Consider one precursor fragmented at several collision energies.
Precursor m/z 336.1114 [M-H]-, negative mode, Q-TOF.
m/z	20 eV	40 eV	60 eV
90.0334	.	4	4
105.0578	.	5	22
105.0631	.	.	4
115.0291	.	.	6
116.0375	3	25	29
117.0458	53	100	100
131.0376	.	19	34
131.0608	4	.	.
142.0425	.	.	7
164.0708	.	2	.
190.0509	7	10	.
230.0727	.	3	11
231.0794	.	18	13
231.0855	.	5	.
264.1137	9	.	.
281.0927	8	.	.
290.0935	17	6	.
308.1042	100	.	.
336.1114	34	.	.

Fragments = 190.0509 C10H8NO3-
Formula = C17H15N5O3
Smiles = COC(=O)c1ccc(C)c(NC(=O)c2ccc(-n3cnnn3)cc2)c1
